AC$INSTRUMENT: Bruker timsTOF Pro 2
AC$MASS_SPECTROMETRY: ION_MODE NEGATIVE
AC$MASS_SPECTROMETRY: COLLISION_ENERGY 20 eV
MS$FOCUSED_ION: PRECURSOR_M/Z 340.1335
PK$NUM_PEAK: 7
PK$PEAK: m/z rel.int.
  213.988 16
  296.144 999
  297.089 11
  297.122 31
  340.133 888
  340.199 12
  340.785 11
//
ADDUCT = [M-H]-
CANDIDATE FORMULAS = C13H25F2N3OS2 (+0.2 ppm), C15H23N3O4S (-0.4 ppm), C18H19N3O4 (+9.4 ppm); 54 CHNOPSFCl formulas within 10 ppm
FORMULA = C15H23N3O4S
FRAGMENTS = 296.144 C14H22N3O2S-
GROUPS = carboxylic acid; sulfonamide; piperidine; pyrazole
SMILES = C1CCCC1c1nn(C)cc1S(=O)(=O)N1CCCC(C(=O)O)C1
